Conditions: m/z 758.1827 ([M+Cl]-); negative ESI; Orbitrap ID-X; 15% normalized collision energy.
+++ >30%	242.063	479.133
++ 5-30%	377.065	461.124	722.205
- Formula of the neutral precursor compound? C34H36F3NO13
- What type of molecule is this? Phenylpropanoids and polyketides > Anthracyclines
- Which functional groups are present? ester, amide, ketone, phenol, alcohol, methoxy, benzene ring
- Please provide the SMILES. c1cc(OC)c2c(c1)C(=O)c1c(O)c3c(c(O)c1C2=O)C(OC1CC(NC(=O)C(F)(F)F)C(O)C(C)O1)CC(O)(C(=O)COC(=O)CCCC)C3
- Name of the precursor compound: Valrubicin
